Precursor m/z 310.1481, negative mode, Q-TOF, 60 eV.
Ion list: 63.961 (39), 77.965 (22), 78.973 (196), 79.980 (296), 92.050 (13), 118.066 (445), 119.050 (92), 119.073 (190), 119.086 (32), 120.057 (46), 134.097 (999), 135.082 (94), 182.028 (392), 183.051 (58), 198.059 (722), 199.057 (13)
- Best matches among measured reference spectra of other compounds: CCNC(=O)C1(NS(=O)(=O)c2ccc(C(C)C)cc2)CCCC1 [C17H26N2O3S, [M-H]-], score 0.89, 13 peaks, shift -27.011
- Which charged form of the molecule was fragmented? [M-H]-
- What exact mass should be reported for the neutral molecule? 311.1555
- From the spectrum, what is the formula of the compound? C16H25NO3S
- Give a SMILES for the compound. CC(C)c1cccc(S(=O)(=O)NC2CCCC2(C)CO)c1
